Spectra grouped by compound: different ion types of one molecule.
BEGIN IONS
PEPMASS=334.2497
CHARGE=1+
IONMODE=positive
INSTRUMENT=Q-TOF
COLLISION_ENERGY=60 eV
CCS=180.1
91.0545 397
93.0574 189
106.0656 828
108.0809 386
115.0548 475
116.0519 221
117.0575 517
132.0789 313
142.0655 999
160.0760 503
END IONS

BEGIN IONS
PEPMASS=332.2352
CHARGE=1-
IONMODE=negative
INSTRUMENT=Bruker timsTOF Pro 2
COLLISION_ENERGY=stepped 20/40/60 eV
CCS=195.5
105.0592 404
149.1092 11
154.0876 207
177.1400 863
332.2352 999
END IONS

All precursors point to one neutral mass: 333.2424 from 334.2497 as [M+H]+; 333.2425 from 332.2352 as [M-H]-.
Molecular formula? C19H31N3O2. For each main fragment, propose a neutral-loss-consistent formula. from the [M+H]+ precursor, 160.0760 C10H10NO+, 142.0655 C10H8N+, 117.0575 C8H7N+, 115.0548 C9H7+, 106.0656 C7H8N+. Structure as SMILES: CCN(CC)Cc1cccc(NC(=O)C(C)NC(=O)C(C)(C)C)c1.
